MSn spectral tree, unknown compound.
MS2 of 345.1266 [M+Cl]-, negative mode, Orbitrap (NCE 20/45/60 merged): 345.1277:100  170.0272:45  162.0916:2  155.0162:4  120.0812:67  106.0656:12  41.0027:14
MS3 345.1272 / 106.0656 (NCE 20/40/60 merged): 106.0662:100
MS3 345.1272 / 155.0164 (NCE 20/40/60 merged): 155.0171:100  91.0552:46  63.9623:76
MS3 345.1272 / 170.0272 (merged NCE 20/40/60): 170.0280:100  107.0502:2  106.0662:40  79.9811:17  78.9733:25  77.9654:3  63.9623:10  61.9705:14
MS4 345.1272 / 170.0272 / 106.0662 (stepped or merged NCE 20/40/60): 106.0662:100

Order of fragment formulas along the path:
C15H23Cl2N4O-, minus C8H15Cl2N3O gives C7H8N-
{"formula": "C15H23ClN4O", "smiles": "CN(c1ncc(Cl)cn1)C1CCN(CC2CCCO2)CC1"}
